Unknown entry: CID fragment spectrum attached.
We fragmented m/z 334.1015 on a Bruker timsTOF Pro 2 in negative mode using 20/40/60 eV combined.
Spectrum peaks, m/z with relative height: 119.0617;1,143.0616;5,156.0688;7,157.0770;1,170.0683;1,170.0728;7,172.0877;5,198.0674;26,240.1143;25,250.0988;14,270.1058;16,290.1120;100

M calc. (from [M-H]-): 334.1015 + 1.0073 = 335.1088 Da
Candidate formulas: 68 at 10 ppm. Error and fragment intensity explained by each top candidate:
C17H19FNO3P +0.4 ppm, 97%
C16H15F2N3O3 +1.9 ppm, 100%
C14H20F2NO4P -3.1 ppm, 100%
C16H18FN3O2S -4.8 ppm, 99%
C10H16F2N7O2P +5.0 ppm, 100%
Result: C16H15F2N3O3 (+1.9 ppm, RDBE 10). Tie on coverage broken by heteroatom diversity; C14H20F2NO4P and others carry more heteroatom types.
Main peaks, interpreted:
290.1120 C15H14F2N3O-, loss of carbon dioxide (CO2)
250.0988 C15H12N3O-, loss of CH2F2O2
240.1143 C14H14N3O-, loss of C2F2O2
198.0674 C11H8N3O-, loss of C5H6F2O2
172.0877 C10H10N3-, loss of C6H4F2O3
170.0728 C10H8N3-, loss of C6H6F2O3
143.0616 C9H7N2-, loss of C7H7F2NO3
Possible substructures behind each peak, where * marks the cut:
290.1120 *c1ccn(-c2cccc(CNC(=O)C3C(C)C3(F)F)c2)n1
172.0877 *NCc1cccc(-n2ccc(*)n2)c1
170.0728 *NCc1cccc(-n2ccc(*)n2)c1
143.0616 *c1cccc(-n2ccc(*)n2)c1
Answer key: rac-1-[3-({[(1R,3S)-2,2-difluoro-3-methylcyclopropyl]formamido}methyl)phenyl]-1H-pyrazole-3-carboxylic acid (C16H15F2N3O3); SMILES CC1C(C(=O)NCc2cccc(-n3ccc(C(=O)O)n3)c2)C1(F)F
